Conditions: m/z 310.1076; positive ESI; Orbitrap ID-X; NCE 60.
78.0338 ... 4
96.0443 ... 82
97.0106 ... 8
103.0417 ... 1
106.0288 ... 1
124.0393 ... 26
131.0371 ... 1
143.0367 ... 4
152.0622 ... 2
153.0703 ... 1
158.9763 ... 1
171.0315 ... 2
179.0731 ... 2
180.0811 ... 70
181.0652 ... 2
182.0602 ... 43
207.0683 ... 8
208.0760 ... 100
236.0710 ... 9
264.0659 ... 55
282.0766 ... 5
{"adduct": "[M+H]+", "formula": "C18H15NO4", "fragments": "282.0766 C16H12NO4+, 264.0659 C16H10NO3+, 236.0710 C15H10NO2+, 208.0760 C14H10NO+, 207.0683 C14H9NO+", "smiles": "CCOC(=O)c1cc(Oc2ccccc2)c2ccccn2c1=O"}
